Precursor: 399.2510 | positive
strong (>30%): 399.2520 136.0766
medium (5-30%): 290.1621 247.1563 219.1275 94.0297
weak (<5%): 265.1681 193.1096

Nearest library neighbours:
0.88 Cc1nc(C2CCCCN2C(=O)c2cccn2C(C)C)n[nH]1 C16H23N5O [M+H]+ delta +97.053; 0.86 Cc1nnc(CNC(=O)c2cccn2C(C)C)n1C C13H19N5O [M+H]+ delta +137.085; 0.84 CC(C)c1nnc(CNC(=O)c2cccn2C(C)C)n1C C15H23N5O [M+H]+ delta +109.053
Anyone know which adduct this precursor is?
[M+H]+
Possible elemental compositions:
C21H30N6O2 (+1.8 ppm), C29H31F (+6.9 ppm), C19H29F3N6 (+7.9 ppm); 53 CHNOPSFCl formulas within 10 ppm
Write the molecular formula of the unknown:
C21H30N6O2
Product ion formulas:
290.1621 C14H20N5O2+; 247.1563 C13H19N4O+; 193.1096 C9H13N4O+; 136.0766 C8H10NO+; 94.0297 C5H4NO+
What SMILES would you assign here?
n1cnc(N2CCCC(NC(=O)c3cccn3C(C)C)C2)cc1N1CCOCC1
Instrument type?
Bruker timsTOF Pro 2
Which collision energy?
stepped 20/40/60 eV
Collision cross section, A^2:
203.5
